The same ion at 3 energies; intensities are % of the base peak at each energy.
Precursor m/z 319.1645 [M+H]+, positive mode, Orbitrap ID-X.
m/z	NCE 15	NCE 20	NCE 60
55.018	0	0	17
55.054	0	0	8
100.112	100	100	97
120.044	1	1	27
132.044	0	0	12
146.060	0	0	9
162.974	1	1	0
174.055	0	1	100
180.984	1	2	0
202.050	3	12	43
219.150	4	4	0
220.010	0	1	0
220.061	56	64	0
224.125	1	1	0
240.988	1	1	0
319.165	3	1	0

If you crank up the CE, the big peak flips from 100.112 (C6H14N+) to 174.055 (C10H8NO2+).
Major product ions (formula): 220.061 C11H10NO4+; 202.050 C11H8NO3+; 174.055 C10H8NO2+; 132.044 C8H6NO+; 120.044 C7H6NO+; 100.112 C6H14N+; 55.018 C3H3O+
Which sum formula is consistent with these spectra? C17H22N2O4
Elucidated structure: O=C(O)CCC(=O)Nc1ccccc1C(=O)N1CCCCCC1
